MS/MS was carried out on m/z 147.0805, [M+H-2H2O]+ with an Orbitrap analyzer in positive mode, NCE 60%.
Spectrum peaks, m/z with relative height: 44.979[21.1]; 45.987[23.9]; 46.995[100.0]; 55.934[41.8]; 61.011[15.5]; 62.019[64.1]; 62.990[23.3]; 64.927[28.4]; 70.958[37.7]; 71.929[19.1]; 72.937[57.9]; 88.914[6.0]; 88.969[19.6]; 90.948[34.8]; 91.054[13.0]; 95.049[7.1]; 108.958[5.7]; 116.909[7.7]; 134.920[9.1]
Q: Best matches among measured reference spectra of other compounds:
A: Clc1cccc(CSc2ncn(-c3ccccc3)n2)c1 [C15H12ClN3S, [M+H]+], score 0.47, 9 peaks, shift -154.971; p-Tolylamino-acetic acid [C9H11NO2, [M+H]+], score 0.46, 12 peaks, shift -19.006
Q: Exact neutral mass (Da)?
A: 182.0943
Q: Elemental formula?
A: C10H14O3
Q: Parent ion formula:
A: C10H11O+
